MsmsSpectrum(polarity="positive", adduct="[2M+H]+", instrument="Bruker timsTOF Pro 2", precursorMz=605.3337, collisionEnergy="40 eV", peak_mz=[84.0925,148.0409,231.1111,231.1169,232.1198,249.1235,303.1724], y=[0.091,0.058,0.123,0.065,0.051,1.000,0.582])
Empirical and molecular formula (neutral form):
C17H22N2O3
Rings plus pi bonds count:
8
2D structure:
NC(=O)c1cccc(C(=O)N2CCCC(OCC3CC3)C2)c1
